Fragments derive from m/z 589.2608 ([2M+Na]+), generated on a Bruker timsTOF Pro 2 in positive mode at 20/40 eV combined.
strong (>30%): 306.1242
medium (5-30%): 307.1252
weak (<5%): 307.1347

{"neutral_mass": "283.1354", "formula": "C13H21N3O2S", "fragments": "306.1242 C13H21N3NaO2S+"}
